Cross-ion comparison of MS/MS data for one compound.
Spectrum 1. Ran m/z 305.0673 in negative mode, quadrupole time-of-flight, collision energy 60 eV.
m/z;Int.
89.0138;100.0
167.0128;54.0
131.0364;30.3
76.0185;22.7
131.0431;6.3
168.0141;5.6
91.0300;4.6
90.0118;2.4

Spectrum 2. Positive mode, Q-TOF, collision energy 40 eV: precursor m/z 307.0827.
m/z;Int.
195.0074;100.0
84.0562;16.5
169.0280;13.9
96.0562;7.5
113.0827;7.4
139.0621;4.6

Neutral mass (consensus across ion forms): 306.0746 from 305.0673 as [M-H]-, 306.0754 from 307.0827 as [M+H]+
Q: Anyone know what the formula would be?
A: C11H11ClN8O
Q: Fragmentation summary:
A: from the [M-H]- precursor, 167.0128 C6H4ClN4-, 131.0364 C6H3N4-
Q: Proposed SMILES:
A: Cn1cnnc1CNC(=O)Nc1nc2cc(Cl)ccn2n1
Q: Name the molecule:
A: 1-{7-chloro-[1,2,4]triazolo[1,5-a]pyridin-2-yl}-3-[(4-methyl-4H-1,2,4-triazol-3-yl)methyl]urea
